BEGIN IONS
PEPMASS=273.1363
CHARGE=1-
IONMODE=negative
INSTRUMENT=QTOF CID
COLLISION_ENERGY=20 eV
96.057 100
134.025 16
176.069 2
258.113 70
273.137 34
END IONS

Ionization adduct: [M-H]-. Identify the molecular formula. C14H18N4O2. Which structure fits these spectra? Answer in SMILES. COc1ccc(NC(=O)CCn2nc(C)nc2C)cc1.
